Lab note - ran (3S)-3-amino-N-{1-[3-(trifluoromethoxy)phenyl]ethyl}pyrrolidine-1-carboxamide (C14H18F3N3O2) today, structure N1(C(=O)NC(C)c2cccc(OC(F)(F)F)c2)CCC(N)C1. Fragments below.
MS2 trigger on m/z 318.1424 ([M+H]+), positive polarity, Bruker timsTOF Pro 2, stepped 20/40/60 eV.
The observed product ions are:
70.066, 0.158 / 77.039, 0.080 / 85.040, 0.351 / 103.055, 0.208 / 113.071, 1.000 / 130.098, 0.432 / 189.053, 0.262 / 318.143, 0.086
CCS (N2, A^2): 169.2
